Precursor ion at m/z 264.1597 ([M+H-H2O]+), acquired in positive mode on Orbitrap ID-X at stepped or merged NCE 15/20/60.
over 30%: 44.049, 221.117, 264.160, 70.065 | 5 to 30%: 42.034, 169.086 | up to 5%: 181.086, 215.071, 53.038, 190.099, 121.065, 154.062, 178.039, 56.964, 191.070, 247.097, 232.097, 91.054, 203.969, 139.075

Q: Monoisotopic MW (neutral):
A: 281.1627
Q: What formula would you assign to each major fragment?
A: 221.117 C13H17O3+; 181.086 C10H13O3+; 169.086 C9H13O3+; 70.065 C4H8N+; 44.049 C2H6N+; 42.034 C2H4N+
Q: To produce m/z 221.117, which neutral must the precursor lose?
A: C2H5N
Q: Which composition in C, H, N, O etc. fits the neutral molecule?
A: C15H23NO4
Q: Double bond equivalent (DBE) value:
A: 5
Q: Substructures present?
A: alcohol; methoxy; tertiary amine; benzene ring; piperidine
Q: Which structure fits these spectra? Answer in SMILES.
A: COc1cc(OC)c(C2CCN(C)CC2O)c(OC)c1
Q: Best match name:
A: 1-methyl-4-(2,4,6-trimethoxyphenyl)piperidin-3-ol
